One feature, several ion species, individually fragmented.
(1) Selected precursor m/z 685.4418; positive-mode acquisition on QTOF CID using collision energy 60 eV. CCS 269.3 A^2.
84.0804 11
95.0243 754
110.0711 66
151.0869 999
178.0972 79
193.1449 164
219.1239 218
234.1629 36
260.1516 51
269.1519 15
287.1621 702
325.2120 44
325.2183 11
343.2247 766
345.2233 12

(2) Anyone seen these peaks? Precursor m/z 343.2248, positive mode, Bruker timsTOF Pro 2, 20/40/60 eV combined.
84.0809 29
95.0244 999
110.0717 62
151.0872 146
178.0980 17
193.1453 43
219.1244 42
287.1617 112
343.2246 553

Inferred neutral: 342.2173 from 685.4418 as [2M+H]+; 342.2175 from 343.2248 as [M+H]+
{"formula": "C18H26N6O", "fragments": "from the [M+H]+ precursor, 287.1617 C14H19N6O+, 193.1453 C10H17N4+, 151.0872 C8H11N2O+, 110.0717 C5H8N3+, 95.0244 C4H3N2O+", "smiles": "Cc1ccc(NC2CCN(C(=O)c3cnn(C(C)(C)C)c3)CC2)nn1"}
